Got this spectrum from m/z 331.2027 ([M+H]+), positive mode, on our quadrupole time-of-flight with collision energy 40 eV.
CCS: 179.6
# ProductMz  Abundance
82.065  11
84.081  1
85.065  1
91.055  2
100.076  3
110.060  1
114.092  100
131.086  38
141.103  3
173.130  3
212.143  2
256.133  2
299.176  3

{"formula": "C19H26N2O3", "smiles": "CNC(=O)C1(COC)CCCN1C(=O)Cc1ccc2c(c1)CCC2"}
